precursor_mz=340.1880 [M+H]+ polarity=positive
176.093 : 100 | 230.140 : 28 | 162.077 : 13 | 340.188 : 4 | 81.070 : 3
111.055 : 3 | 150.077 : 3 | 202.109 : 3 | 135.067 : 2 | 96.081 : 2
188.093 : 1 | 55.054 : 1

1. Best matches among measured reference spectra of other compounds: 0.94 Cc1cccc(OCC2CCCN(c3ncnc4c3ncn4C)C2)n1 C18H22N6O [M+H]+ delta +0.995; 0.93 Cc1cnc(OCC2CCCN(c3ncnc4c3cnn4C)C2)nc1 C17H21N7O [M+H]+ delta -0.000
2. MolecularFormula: C17H21N7O
3. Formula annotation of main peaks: 230.140 C12H16N5+; 176.093 C8H10N5+; 162.077 C7H8N5+; 81.070 C6H9+
4. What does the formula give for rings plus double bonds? 11
5. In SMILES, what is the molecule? Cc1cnc(OCC2CCCN(c3ccc4nnc(C)n4n3)C2)nc1
6. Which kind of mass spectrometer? Orbitrap ID-X
7. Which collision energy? NCE 45%
